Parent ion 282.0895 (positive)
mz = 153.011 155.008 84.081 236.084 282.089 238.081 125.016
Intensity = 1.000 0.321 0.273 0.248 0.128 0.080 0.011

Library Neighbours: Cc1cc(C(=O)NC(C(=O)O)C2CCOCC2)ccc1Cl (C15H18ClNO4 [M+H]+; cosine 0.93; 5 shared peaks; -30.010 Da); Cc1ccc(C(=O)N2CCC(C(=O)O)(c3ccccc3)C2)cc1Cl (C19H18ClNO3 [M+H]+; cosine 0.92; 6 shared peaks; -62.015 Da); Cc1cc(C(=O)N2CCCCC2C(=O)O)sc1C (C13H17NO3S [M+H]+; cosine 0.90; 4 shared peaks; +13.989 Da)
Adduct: [M+H]+
Formula: C14H16ClNO3
Groups: carboxylic acid; amide; benzene ring; pyrrolidine; aryl chloride
Smiles: Clc1cc(C(=O)N2CCCC2(C)C(=O)O)ccc1C
Instrument: Bruker timsTOF Pro 2
Collision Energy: 20 eV
Ccs: 162.7
